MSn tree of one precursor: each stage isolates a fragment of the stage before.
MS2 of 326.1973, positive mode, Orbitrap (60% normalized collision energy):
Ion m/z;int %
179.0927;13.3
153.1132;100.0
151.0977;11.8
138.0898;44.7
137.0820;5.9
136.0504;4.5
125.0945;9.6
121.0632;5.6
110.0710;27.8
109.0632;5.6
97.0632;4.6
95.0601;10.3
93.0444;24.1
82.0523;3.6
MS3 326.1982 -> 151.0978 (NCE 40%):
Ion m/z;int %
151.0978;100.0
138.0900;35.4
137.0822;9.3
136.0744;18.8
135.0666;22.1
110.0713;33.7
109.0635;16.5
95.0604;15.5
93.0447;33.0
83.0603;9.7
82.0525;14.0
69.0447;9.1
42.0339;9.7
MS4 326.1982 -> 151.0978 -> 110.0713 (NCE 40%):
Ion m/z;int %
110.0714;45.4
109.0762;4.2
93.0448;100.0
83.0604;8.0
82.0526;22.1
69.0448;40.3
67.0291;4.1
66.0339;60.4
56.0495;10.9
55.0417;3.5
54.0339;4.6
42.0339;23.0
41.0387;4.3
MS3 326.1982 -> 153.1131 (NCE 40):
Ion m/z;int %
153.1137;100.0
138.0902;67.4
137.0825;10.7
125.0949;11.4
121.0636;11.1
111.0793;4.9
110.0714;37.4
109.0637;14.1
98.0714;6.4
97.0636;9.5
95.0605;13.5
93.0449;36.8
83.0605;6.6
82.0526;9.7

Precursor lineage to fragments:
C18H24N5O+ -(C11H13NO)-> C7H11N4+ -(C2H3N)-> C5H8N3+
C18H24N5O+ -(C11H11NO)-> C7H13N4+
{"adduct": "[M+H]+", "formula": "C18H23N5O", "smiles": "C1c2ccccc2C(C)C1NC(=O)Nc1cc(C)nnc1N(C)C"}
